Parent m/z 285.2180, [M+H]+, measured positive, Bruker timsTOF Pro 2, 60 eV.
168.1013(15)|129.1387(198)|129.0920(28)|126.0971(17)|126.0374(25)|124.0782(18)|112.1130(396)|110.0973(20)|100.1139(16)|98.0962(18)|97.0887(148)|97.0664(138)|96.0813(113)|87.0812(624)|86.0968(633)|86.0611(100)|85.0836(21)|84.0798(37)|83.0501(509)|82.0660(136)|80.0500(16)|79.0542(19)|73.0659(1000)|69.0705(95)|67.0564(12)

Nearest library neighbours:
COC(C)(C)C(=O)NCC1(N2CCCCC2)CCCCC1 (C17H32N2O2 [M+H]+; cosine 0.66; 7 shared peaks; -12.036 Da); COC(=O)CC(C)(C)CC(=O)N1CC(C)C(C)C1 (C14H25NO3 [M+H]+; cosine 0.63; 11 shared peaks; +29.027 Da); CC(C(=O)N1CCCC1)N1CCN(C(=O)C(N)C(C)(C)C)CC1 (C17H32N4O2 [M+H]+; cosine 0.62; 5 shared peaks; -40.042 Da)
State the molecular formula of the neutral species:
C15H28N2O3
Precursor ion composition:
C15H29N2O3+
Assign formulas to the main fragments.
87.0812 C5H11O+, 86.0968 C5H12N+, 73.0659 C4H9O+
Please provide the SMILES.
C1CN(C)CC(C)(C)N1C(=O)CC(C)(C)CC(=O)OC
